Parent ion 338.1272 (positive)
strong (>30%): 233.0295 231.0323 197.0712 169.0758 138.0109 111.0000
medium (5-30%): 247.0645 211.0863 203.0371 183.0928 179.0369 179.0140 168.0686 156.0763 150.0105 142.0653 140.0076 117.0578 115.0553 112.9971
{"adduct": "[M+H]+", "formula": "C16H20ClN3O3", "fragments": "231.0323 C12H8ClN2O+, 203.0371 C11H8ClN2+, 197.0712 C12H9N2O+, 179.0369 C9H8ClN2+, 169.0758 C11H9N2+, 168.0686 C11H8N2+, 156.0763 C6H10N3O2+, 111.0000 C6H4Cl+", "smiles": "CC(C)c1c(C(=O)NC(CO)CO)cnn1-c1ccccc1Cl", "name": "1-(2-chlorophenyl)-N-(1,3-dihydroxypropan-2-yl)-5-(propan-2-yl)-1H-pyrazole-4-carboxamide", "instrument": "Bruker timsTOF Pro 2", "collision_energy": "60 eV", "ccs": "180.5"}
